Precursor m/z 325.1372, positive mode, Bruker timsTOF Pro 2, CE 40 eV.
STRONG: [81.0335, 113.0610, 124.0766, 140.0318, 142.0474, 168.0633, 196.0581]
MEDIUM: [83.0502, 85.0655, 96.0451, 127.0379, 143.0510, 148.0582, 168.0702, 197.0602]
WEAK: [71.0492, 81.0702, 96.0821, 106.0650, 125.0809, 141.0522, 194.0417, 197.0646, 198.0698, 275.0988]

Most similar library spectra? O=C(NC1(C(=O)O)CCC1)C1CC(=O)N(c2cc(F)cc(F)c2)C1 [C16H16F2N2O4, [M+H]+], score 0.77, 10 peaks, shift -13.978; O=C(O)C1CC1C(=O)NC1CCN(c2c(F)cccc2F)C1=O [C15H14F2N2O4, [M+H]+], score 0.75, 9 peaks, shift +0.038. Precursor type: [M+H]+. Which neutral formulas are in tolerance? C11H16N8O4 (+1.5 ppm), C16H18F2N2O3 (+4.2 ppm), C15H20N2O6 (-6.8 ppm), C15H26ClFO2S (-8.3 ppm); 50 CHNOPSFCl formulas within 10 ppm. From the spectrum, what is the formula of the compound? C16H18F2N2O3. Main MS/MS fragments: 196.0581 C10H8F2NO+; 168.0633 C9H8F2N+; 142.0474 C7H6F2N+; 140.0318 C7H4F2N+; 113.0610 C6H9O2+; 85.0655 C5H9O+; 83.0502 C5H7O+; 81.0335 C5H5O+. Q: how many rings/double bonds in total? 8. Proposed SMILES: COCC1(C(=O)NC2CCN(c3c(F)cccc3F)C2=O)CC1.
